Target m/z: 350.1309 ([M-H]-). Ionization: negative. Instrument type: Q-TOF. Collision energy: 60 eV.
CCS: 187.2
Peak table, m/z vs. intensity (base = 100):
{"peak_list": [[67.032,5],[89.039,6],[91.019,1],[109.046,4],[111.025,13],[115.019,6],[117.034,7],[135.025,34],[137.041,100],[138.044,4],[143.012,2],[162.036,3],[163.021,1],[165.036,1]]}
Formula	C20H18FN3O2
Smiles	O=C(NCc1cccc(Cn2cccn2)c1)C1Cc2cc(F)ccc2O1
